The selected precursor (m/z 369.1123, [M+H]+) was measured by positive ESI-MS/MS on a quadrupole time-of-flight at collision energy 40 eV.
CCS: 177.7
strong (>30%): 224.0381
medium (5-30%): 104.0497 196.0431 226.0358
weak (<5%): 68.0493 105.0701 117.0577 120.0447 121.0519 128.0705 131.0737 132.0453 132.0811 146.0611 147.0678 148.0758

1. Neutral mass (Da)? 368.1042
2. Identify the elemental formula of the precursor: C16H21N2O6S+
3. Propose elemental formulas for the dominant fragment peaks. 224.0381 C10H10NO3S+, 196.0431 C9H10NO2S+, 132.0811 C9H10N+, 117.0577 C8H7N+, 104.0497 C7H6N+
4. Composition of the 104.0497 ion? C7H6N+
5. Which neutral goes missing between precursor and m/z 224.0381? C6H11NO3
6. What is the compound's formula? C16H20N2O6S
7. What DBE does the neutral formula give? 8
8. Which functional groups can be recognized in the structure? ester; amide; alcohol; methoxy; aniline nitrogen; sulfonamide; benzene ring
9. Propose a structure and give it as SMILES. COC(=O)C1CC(O)CN1C(=O)c1cccc(N2CCCS2(=O)=O)c1
